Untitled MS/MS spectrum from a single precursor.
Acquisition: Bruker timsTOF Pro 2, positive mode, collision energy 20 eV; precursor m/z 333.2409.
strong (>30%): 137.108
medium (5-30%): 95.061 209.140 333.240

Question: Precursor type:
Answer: [M+H]+
Question: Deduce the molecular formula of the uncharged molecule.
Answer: C17H28N6O
Question: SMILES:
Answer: C(c1nncn1C)C1(O)CCCN(Cc2cn(C(C)C)nc2C)C1
